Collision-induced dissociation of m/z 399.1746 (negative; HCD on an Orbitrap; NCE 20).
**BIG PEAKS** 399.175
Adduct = [M-H]-
Formula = C22H28N2O3S
